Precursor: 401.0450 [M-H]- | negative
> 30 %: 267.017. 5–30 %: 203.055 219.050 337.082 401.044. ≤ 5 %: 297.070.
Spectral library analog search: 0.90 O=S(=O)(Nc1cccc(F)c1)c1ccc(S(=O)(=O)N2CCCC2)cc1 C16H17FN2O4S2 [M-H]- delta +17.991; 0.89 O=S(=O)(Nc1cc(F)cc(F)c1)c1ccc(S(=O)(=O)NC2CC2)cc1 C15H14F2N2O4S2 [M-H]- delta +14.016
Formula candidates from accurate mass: C16H16F2N2O4S2 (+0.8 ppm), C15H14F3N4O2PS (-1.1 ppm), C21H10F4O4 (+1.9 ppm); 260 CHNOPSFCl formulas within 10 ppm
What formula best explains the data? C16H16F2N2O4S2
Which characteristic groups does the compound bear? aniline nitrogen; sulfonamide; benzene ring; pyrrolidine; aryl fluoride
Any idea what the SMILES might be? O=S(=O)(Nc1cc(F)cc(F)c1)c1ccc(S(=O)(=O)N2CCCC2)cc1
Instrument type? Bruker timsTOF Pro 2
CE: 40 eV
Collision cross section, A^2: 179.5
